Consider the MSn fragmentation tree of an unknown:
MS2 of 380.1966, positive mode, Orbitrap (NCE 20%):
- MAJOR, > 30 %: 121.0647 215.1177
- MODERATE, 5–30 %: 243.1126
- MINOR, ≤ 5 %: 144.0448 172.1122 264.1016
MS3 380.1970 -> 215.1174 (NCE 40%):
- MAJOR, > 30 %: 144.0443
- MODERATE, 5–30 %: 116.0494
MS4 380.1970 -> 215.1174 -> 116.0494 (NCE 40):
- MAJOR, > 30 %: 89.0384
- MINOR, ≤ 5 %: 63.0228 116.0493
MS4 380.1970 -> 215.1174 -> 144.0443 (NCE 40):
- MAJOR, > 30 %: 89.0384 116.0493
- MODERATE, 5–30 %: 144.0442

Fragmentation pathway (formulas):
C22H26N3O3+ -(C9H11NO2)-> C13H15N2O+ -(C5H9NO)-> C8H6N+
C22H26N3O3+ -(C9H11NO2)-> C13H15N2O+ -(C4H9N)-> C9H6NO+
Precursor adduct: [M+H]+. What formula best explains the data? C22H25N3O3. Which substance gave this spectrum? EiM08-08769. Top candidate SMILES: COc1ccc(CNC(=O)C(NC(=O)c2cc3ccccc3[nH]2)C(C)C)cc1.
